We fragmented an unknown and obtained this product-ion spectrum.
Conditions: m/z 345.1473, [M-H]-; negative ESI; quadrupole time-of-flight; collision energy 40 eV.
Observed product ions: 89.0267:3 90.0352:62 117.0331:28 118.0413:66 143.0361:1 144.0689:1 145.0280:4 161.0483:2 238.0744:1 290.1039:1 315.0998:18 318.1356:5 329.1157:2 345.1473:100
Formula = C19H18N6O
Groups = amide, benzene ring, pyrazole
Smiles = CCc1c(NC(=O)c2ccc3[nH]nnc3c2)cnn1-c1ccccc1C
